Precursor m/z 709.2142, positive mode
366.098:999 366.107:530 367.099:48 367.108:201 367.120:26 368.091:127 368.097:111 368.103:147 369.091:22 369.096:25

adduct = [2M+Na]+
formula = C15H22ClN3O2S
instrument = Bruker timsTOF Pro 2
collision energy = 40 eV
ccs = 257.2
